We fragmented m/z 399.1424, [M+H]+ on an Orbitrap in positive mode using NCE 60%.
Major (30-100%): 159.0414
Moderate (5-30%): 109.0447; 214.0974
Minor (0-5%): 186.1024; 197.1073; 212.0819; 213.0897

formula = C21H17F3N4O
groups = benzene ring; pyrazole; pyrimidine; trifluoromethyl
smiles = c1(C(F)(F)F)cccc(Cn2cnc3c(cnn3-c3ccc(C)cc3C)c2=O)c1
